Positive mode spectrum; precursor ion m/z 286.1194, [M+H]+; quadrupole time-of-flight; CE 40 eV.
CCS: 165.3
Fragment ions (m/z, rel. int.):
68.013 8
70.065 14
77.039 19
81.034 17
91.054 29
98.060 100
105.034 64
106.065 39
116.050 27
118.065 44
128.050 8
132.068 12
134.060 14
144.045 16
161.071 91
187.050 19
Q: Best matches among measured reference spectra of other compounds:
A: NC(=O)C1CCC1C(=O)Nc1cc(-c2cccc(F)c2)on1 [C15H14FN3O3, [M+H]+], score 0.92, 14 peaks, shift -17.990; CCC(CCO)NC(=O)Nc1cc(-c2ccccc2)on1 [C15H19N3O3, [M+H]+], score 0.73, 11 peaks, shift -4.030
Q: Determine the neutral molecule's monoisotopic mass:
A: 285.1113
Q: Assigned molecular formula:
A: C15H15N3O3
Q: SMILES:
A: NC(=O)C1CCC1C(=O)Nc1cc(-c2ccccc2)on1
